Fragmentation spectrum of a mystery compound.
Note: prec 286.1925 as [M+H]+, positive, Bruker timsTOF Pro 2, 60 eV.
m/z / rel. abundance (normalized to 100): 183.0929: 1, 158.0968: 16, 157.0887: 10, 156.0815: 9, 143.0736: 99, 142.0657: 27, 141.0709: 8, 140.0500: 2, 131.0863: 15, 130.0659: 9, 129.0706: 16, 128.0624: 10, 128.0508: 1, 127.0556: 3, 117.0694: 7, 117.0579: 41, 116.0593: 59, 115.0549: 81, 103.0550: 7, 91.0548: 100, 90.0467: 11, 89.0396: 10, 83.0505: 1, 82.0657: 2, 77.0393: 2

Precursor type [M+H]+; M(neutral) = 286.1925 - 1.0073 = 285.1852 Da.
For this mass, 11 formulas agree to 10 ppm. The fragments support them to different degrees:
C14H24FN3O2 -0.1 ppm, 37%
C17H23N3O +3.9 ppm, 89%
C10H20FN9 +9.3 ppm, 64%
The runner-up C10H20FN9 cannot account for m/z 83.0505, which C17H23N3O explains as C5H7O+.
Final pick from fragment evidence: C17H23N3O, at +3.9 ppm, RDBE 8.
Explaining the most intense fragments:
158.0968 C11H12N+, loss of C6H12N2O
143.0736 C10H9N+, loss of C7H15N2O
142.0657 C10H8N+, loss of C7H16N2O
129.0706 C10H9+, loss of C7H15N3O
117.0579 C8H7N+, loss of C9H17N2O
115.0549 C9H7+, loss of C8H17N3O
91.0548 C7H7+, loss of C10H17N3O; benzyl/tropylium
Match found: C17H23N3O / CC1CN(Cc2ccccc2C(C)(C)C#N)CC1C(N)=O
